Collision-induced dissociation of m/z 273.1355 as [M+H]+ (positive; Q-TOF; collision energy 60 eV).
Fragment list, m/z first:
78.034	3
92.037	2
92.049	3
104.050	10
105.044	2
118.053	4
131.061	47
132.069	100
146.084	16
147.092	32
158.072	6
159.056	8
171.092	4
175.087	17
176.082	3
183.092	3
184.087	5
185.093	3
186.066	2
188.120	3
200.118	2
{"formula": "C14H16N4O2", "groups": "amide; lactam; pyridine; imidazole", "smiles": "Cc1cn2ccc(C(=O)NC3(C)CCNC3=O)cc2n1"}
